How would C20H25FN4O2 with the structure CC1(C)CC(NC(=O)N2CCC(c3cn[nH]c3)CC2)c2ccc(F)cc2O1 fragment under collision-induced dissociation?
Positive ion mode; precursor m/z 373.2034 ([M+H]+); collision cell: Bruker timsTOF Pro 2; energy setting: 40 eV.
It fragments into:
small [below 5%]: m/z 195.1253,164.0643,152.1194,151.0927 [C10H12F+],135.0925
medium [5-30%]: m/z 178.0985,151.0570 [C9H8FO+],137.0407 [C8H6FO+],125.0406 [C7H6FO+],109.0455 [C7H6F+]
large [above 30% of base peak]: m/z 179.0875 [C11H12FO+]
